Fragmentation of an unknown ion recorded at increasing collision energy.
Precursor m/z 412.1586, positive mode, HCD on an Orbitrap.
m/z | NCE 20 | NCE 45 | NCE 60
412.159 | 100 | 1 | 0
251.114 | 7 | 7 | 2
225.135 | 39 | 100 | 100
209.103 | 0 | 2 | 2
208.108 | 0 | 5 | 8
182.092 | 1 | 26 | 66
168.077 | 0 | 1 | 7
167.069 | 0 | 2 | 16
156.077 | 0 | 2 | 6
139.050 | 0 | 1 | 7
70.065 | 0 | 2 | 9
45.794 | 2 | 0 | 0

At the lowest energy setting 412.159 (C18H21F3N5O3+) is the base peak; at the highest, 225.135 (C10H17N4O2+) is.
adduct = [M+H]+
formula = C18H20F3N5O3
smiles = COc1cc(N2CCN(C(=O)Nc3cccc(C(F)(F)F)c3)CC2)nc(OC)n1
